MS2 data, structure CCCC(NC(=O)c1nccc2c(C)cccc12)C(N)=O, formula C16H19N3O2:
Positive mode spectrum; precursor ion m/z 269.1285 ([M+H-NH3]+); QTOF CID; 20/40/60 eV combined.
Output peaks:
strong (>30%): 115.055 142.066 [C10H8N+] 241.135 [C15H17N2O+]
medium (5-30%): 91.055 116.049 140.051 [C10H6N+] 170.062 [C11H8NO+] 223.119
weak (<5%): 106.066 143.075 [C10H9N+] 224.132 [C15H16N2+]
